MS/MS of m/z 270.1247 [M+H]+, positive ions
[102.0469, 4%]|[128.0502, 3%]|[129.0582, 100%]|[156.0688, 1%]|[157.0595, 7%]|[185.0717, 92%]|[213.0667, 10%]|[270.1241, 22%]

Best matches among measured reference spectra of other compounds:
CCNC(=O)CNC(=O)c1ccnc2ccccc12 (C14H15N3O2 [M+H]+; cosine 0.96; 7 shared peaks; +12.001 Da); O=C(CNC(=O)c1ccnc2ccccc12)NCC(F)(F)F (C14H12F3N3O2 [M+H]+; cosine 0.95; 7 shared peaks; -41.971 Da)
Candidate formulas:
C10H18F3N3S (+0.3 ppm), C15H15N3O2 (+3.7 ppm), C7H20ClN7S (-5.6 ppm), C10H13F2N7 (-9.8 ppm); 19 CHNOPSFCl formulas within 10 ppm
Formula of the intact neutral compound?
C15H15N3O2
Neutral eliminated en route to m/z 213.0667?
C3H7N
Structure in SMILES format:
c1(C(=O)NCC(=O)NCC=C)ccnc2ccccc12
Which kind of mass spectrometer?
Bruker timsTOF Pro 2
Collision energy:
stepped 20/40/60 eV
CCS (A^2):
168.4
